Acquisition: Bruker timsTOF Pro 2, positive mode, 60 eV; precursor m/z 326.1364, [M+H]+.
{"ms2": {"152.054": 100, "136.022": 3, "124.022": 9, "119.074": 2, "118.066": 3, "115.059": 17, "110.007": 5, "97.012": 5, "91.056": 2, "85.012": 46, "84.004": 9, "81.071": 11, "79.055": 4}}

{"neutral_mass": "325.1283", "candidate_formulas": "C12H16FN7O3 (-2.3 ppm), C15H23N3OS2 (+2.7 ppm), C20H20FNS (-2.8 ppm), C11H21ClFN5O3 (-7.9 ppm), C9H20ClN7O4 (+8.0 ppm); 47 CHNOPSFCl formulas within 10 ppm", "formula": "C15H23N3OS2", "smiles": "CC(NC(=O)NCC1(C)CCCS1)c1csc(C2CC2)n1"}
